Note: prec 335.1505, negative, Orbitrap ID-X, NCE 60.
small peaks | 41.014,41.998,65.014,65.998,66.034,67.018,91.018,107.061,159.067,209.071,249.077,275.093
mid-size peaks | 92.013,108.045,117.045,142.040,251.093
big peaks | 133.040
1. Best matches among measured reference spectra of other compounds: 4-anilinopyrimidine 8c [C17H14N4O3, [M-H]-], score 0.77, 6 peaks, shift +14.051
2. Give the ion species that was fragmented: [M-H]-
3. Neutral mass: 336.1586
4. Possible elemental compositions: C18H24O6 (+1.5 ppm), C11H21F5N4O2 (-2.1 ppm), C19H20N4O2 (-2.5 ppm), C11H22ClFN8O (-3.4 ppm), C12H25N4O5P (+4.5 ppm); 22 CHNOPSFCl formulas within 5 ppm
5. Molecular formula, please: C19H20N4O2
6. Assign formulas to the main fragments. 251.093 C14H11N4O-; 142.040 C8H4N3-; 108.045 C6H6NO-
7. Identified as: GNF-Pf-2034
8. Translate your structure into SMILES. Oc1cccc(Nc2nc(NCC3CCCO3)c3ccccc3n2)c1
